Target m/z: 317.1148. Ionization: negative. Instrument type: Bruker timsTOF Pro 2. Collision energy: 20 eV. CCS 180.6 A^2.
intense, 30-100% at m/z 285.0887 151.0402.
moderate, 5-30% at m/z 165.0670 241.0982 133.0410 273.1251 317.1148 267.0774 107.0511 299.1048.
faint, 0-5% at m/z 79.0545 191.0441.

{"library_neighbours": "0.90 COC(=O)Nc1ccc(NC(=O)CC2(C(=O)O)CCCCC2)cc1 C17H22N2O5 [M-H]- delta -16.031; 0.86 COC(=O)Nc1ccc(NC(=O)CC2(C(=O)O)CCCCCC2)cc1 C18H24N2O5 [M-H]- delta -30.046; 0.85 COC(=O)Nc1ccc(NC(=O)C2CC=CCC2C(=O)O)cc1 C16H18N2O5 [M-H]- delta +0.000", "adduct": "[M-H]-", "neutral_mass": "318.1216", "formula": "C16H18N2O5", "fragments": "285.0887 C15H13N2O4-; 165.0670 C8H9N2O2-; 151.0402 C8H7O3-", "neutral_losses": "CH4O (methanol) to 285.0887", "groups": "carboxylic acid; amide; methoxy; carbamate; benzene ring", "name": "6-({3-[(methoxycarbonyl)amino]phenyl}carbamoyl)cyclohex-3-ene-1-carboxylic acid", "smiles": "COC(=O)Nc1cccc(NC(=O)C2CC=CCC2C(=O)O)c1"}
